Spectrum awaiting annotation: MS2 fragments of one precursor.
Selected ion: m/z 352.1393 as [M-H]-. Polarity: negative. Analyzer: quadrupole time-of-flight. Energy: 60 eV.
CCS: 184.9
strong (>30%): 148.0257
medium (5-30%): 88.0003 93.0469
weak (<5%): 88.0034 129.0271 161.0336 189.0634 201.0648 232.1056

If [M-H]- is correct, the neutral compound is 352.1393 + 1.0073 = 353.1466 Da.
55 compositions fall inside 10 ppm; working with C16H18F3N5O (+0.7 ppm; RDBE 9).
How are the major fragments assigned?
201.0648 C9H8F3N2-, loss of C7H9N3O
189.0634 C8H8F3N2-, loss of C8H9N3O
161.0336 C6H4F3N2-, loss of C10H13N3O
129.0271 C5H3F2N2-, loss of C11H14FN3O
The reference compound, CN(CC1CCc2nc(C(F)(F)F)cn2C1)C(=O)Nc1cccnc1, has the formula C16H18F3N5O.
